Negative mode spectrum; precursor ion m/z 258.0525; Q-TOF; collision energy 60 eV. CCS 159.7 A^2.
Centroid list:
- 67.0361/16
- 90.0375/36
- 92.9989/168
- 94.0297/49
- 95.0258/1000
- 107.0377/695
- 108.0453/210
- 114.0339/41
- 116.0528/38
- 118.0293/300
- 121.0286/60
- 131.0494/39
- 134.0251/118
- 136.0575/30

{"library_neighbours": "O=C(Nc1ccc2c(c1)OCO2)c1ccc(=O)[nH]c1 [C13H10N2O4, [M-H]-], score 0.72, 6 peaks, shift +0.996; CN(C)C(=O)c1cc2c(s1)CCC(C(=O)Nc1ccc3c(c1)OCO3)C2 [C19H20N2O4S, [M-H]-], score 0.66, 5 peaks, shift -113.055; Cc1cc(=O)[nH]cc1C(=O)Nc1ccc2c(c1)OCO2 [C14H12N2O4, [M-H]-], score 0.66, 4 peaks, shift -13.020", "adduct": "[M-H]-", "candidate_formulas": "C12H9N3O4 (+1.8 ppm), C6H15Cl2N5O2 (-1.9 ppm), C10H11F2N3OS (+2.7 ppm), C7H18ClN3OS2 (+6.9 ppm), C8H15ClFNO5 (-9.7 ppm); 27 CHNOPSFCl formulas within 10 ppm", "formula": "C12H9N3O4", "fragments": "134.0251 C7H4NO2-; 121.0286 C7H5O2-; 118.0293 C7H4NO-; 108.0453 C6H6NO-; 107.0377 C6H5NO-; 95.0258 C4H3N2O-; 94.0297 C5H4NO-", "smiles": "c1cc2c(cc1NC(=O)c1ccc(=O)[nH]n1)OCO2"}
